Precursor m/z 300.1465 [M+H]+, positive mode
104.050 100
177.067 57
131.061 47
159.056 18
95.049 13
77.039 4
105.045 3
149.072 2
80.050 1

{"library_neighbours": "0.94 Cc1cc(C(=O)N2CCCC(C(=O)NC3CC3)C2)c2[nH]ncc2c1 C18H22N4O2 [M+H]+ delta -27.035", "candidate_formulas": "C9H23Cl2N7 (+0.1 ppm), C12H26FNO2S2 (+1.1 ppm), C15H17N5O2 (+3.3 ppm), C11H22FNO7 (+4.0 ppm); 12 CHNOPSFCl formulas within 5 ppm", "formula": "C15H17N5O2", "precursor_ion": "C15H18N5O2+", "fragments": "159.056 C9H7N2O+; 131.061 C8H7N2+; 77.039 C6H5+", "diagnostic_ions": "77.039 = phenyl", "rdbe": "10", "smiles": "CCc1noc(CN(C)C(=O)c2cc(C)cc3cn[nH]c23)n1", "instrument": "Orbitrap ID-X", "collision_energy": "60% (normalized)"}
